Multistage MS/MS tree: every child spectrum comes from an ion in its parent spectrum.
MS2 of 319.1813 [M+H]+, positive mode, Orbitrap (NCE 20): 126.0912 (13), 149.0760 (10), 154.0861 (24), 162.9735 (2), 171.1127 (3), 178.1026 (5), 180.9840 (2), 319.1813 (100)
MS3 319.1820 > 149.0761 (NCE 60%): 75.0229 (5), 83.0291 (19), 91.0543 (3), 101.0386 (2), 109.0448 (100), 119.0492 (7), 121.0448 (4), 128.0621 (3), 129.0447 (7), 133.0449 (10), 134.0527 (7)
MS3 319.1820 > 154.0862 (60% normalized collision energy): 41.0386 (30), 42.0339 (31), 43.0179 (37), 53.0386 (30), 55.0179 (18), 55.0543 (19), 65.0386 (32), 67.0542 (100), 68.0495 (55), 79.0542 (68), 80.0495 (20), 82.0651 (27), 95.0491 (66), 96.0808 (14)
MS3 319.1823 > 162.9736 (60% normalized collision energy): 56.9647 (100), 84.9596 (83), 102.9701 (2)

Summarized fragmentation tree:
C18H24FN2O2+ -(C8H14N2O2)-> C10H10F+
C18H24FN2O2+ -(C10H12FN)-> C8H12NO2+
Formula: C18H23FN2O2. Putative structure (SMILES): O=C(NCC1(c2ccc(F)cc2)CC1)C12CNCC1CCOC2.
